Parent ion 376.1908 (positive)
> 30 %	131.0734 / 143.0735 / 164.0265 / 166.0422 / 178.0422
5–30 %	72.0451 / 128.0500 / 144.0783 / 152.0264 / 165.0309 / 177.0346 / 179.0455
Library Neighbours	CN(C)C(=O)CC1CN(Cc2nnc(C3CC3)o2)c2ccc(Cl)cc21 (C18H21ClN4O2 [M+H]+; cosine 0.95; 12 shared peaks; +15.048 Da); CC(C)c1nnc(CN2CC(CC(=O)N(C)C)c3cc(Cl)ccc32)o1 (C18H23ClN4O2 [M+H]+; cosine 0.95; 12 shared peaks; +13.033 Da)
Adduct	[M+H]+
Formula	C19H26ClN5O
Fragments	178.0422 C10H9ClN+, 166.0422 C9H9ClN+, 164.0265 C9H7ClN+
Smiles	CC(C)Cn1ncnc1CN1CC(CC(=O)N(C)C)c2cc(Cl)ccc21
Instrument	Bruker timsTOF Pro 2
Collision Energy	60 eV
Ccs	188.4
